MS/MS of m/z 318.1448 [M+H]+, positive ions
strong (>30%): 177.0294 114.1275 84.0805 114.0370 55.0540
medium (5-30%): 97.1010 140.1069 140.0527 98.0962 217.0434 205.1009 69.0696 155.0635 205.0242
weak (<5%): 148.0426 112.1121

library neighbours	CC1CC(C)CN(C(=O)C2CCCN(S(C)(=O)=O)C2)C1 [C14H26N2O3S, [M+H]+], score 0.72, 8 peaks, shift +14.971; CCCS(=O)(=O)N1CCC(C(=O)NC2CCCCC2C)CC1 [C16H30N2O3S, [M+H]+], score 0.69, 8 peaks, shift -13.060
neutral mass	317.1373
formula	C14H21F2N3OS
fragments	177.0294 C6H7F2N2S+; 114.1275 C7H16N+; 97.1010 C7H13+; 84.0805 C5H10N+; 55.0540 C4H7+
smiles	CC1CCCN(C(=O)Cc2csc(NCC(F)F)n2)C1C
instrument	Orbitrap ID-X
collision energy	NCE 45
